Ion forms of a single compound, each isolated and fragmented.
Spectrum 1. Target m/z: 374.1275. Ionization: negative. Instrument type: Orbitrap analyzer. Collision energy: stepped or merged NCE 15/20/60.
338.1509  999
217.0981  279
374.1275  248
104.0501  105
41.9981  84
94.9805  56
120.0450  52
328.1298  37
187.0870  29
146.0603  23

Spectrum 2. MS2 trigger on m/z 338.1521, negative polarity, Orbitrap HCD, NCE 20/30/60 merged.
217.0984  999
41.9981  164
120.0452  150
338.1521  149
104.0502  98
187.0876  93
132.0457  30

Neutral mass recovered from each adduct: 339.1581 from 374.1275 as [M+Cl]-, 339.1594 from 338.1521 as [M-H]-.
formula	C19H21N3O3
fragments	from the [M+Cl]- precursor, 338.1509 C19H20N3O3-; 217.0981 C12H13N2O2-; 120.0450 C7H6NO-; 104.0501 C7H6N-; 41.9981 CNO-
smiles	O=C(NC(Cc1cccnc1)C(=O)NC1CCOC1)c1ccccc1
